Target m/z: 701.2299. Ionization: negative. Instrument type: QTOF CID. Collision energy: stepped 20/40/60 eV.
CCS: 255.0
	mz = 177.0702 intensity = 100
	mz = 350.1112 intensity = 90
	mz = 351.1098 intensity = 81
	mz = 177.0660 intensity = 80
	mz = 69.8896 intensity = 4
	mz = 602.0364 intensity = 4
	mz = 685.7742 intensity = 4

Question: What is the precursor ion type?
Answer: [2M-H]-
Question: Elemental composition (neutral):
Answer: C12H19F2N5O3S
Question: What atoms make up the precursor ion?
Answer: C24H37F4N10O6S2-
Question: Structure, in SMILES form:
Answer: CCNS(=O)(=O)C1CCN(C(=O)Nc2cnn(CC(F)F)c2)C1
